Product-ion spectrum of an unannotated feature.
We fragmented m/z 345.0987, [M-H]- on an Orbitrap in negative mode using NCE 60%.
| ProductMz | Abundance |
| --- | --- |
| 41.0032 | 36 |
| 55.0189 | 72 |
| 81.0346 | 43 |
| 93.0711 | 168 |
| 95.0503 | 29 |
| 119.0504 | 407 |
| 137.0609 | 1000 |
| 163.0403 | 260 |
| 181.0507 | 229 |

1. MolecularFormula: C18H18O7
2. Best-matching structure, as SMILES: Cc1cc(C(=O)Oc2c(C)cc(C(=O)O)c(O)c2C)c(O)c(C)c1O
